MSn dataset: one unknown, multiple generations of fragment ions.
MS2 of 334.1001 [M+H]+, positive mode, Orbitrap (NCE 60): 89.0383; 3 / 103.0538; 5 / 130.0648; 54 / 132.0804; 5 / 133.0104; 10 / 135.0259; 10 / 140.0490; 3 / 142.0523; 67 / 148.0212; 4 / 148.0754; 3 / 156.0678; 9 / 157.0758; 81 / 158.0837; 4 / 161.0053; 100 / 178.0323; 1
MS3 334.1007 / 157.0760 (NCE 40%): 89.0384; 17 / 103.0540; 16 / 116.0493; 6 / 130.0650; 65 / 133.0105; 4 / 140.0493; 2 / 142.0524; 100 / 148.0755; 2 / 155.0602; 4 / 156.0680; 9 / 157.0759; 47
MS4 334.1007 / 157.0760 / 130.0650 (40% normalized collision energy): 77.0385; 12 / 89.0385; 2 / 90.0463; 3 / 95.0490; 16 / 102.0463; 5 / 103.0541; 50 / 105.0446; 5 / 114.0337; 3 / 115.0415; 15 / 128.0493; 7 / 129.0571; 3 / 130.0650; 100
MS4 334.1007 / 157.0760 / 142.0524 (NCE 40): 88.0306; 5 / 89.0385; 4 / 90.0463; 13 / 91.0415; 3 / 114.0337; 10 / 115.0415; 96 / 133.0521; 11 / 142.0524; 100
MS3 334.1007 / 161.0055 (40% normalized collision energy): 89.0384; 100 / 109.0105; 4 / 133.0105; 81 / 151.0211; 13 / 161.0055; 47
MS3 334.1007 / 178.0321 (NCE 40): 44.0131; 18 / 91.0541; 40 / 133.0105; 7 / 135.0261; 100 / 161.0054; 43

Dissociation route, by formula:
C19H16N3OS+, minus C9H7NOS gives C10H9N2+, minus CHN gives C9H8N+
C19H16N3OS+, minus C9H7NOS gives C10H9N2+, minus CH3 gives C9H6N2+
C19H16N3OS+, minus C10H11N3 gives C9H5OS+
C19H16N3OS+, minus C10H8N2 gives C9H8NOS+
Proposed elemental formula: C19H15N3OS. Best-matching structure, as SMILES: Cc1[nH]c2ccccc2c1C=NNC(=O)c1csc2ccccc12.
